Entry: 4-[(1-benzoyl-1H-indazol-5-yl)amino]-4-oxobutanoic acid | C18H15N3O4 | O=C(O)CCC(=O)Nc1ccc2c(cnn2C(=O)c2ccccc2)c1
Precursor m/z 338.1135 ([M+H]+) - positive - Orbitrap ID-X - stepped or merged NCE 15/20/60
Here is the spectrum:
53.038 (3)
55.018 (4) "C3H3O+"
77.038 (8) "C6H5+"
95.049 (34)
105.033 (93) "C7H5O+"
105.044 (12)
132.055 (12) "C7H6N3+"
134.071 (9) "C7H8N3+"
216.077 (100) "C11H10N3O2+"
238.098 (16) "C14H12N3O+"
320.103 (22) "C18H14N3O3+"
338.112 (3) "C18H16N3O4+"
